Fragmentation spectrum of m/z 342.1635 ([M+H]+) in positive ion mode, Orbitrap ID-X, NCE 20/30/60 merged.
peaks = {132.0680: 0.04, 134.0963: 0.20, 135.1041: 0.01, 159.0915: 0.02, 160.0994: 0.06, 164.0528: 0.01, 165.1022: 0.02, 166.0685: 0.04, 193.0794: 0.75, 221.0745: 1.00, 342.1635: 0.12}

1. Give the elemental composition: C19H23N3OS
2. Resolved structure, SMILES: Cc1ccc(C)c(NC(=O)CSc2nc(C)c3c(n2)CCCC3)c1
